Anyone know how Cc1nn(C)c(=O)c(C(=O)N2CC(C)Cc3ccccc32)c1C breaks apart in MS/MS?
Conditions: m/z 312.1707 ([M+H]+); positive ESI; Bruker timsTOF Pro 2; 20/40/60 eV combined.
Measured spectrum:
No.	ProductMz	INTENSITY
1	80.0502	4
2	108.0452	8
3	136.0402	25
4	165.0665	100
5	312.1718	30
